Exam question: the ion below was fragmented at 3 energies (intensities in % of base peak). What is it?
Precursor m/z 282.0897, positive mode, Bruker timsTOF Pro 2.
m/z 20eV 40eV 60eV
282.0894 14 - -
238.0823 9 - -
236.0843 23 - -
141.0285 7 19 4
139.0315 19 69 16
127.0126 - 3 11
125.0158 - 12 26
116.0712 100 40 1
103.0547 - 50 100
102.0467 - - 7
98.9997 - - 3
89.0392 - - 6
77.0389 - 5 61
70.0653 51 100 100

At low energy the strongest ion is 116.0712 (C5H10NO2+), but at high energy 103.0547 (C8H7+) outgrows it.
adduct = [M+H]+
formula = C14H16ClNO3
smiles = C1(C(=O)O)CCCN1C(=O)CCc1cccc(Cl)c1
name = (2R)-1-[3-(3-chlorophenyl)propanoyl]pyrrolidine-2-carboxylic acid
